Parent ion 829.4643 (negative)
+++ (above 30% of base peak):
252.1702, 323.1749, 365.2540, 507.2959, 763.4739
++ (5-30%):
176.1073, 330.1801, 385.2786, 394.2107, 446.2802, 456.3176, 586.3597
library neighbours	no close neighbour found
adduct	[M+Cl]-
formula	C43H66N6O8
smiles	CCN(CC)CCCCC(NC(=O)C(CC(C)C)NC(=O)C(C)NC(=O)C(Cc1ccccc1)NC(=O)c1ccc(C(C)(C)C)cc1)C(=O)NC(CO)C(=O)OC
instrument	Orbitrap ID-X
collision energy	30% (normalized)
